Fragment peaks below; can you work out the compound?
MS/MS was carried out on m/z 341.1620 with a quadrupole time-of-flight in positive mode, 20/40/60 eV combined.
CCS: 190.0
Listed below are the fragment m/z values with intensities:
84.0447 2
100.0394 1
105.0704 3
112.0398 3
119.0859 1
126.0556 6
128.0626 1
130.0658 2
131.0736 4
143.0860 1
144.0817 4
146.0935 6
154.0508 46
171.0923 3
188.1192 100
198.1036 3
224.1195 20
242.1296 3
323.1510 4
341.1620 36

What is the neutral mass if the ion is [M+H]+? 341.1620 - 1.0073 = 340.1547 Da.
The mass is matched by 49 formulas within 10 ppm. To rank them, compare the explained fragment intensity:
C9H22FN8O3P +3.2 ppm, 100%
C18H20N4O3 +3.5 ppm, 100%
C9H25N8O2PS -3.4 ppm, 97%
C15H21FN4O4 +0.1 ppm, 86%
Tie-break: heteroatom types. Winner C18H20N4O3 (+3.5 ppm, RDBE 11); runner-up C9H22FN8O3P needs more element kinds.
Reading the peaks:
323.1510 C18H19N4O2+, loss of water (H2O)
224.1195 C14H14N3+, loss of C4H7NO3
188.1192 C11H14N3+, loss of C7H7NO3
154.0508 C7H8NO3+, loss of C11H13N3
126.0556 C6H8NO2+, loss of C12H13N3O
112.0398 C5H6NO2+, loss of C13H15N3O
105.0704 C8H9+, loss of C10H12N4O3
Match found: C18H20N4O3 / Cc1cc(C)cc(-c2cc(NC(=O)CCN3C(=O)CCC3=O)[nH]n2)c1
